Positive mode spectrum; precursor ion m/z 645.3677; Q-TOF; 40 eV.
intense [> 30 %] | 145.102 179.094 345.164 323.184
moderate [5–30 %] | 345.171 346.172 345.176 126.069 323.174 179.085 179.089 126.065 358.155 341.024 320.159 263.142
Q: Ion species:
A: [2M+H]+
Q: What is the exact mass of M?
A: 322.1794
Q: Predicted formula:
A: C19H22N4O
Q: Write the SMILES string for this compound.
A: Cc1c(C(=O)NC2c3ccccc3CCC2C)cnn1CCC#N
